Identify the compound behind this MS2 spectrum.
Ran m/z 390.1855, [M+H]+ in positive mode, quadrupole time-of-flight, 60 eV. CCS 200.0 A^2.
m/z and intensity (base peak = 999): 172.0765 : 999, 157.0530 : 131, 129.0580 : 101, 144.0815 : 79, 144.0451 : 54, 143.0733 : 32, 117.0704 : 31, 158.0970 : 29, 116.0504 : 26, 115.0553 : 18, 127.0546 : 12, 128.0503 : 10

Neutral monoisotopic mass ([M+H]+): 390.1855 - 1.0073 = 389.1782 Da
Got 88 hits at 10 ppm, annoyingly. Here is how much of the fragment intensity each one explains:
C20H25ClFN5 -0.1 ppm, 100%
C28H23NO +0.7 ppm, 100%
C20H24F5NO +1.1 ppm, 100%
C20H27N3O3S +2.3 ppm, 100%
Although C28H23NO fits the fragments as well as C20H27N3O3S does, the formula is C20H27N3O3S (+2.3 ppm, RDBE 9).
Fragment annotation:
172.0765 C11H10NO+, loss of C9H18N2O2S
157.0530 C10H7NO+, loss of C10H21N2O2S
144.0815 C10H10N+, loss of C10H18N2O3S
144.0451 C9H6NO+, loss of C11H22N2O2S
143.0733 C10H9N+, loss of C10H19N2O3S
129.0580 C9H7N+, loss of C11H21N2O3S
Output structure CCc1cccc2c(C(=O)N3CCOC4(CCS(=O)(=NC)CC4)C3)c[nH]c12, formula C20H27N3O3S.
